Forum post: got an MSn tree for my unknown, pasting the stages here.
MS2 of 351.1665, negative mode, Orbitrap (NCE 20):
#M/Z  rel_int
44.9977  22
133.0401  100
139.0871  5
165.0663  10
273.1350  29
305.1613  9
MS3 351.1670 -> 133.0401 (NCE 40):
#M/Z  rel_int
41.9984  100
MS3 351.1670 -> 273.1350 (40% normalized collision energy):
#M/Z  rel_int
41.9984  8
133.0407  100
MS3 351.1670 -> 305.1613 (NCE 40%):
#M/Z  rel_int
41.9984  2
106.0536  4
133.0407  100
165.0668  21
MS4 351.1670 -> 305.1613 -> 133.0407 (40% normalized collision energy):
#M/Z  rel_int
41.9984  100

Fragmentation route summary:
C16H23N4O5- -(C9H18N2O4)-> C7H5N2O-
C16H23N4O5- -(C2H6O3)-> C14H17N4O2-
C16H23N4O5- -(CH2O2)-> C15H21N4O3- -(C8H16N2O2)-> C7H5N2O-
ADDUCT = [M+HCOO]-
FORMULA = C15H22N4O3
SMILES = CNC1(CNC(=O)Nc2cccc(NC(=O)OC)c2)CCC1
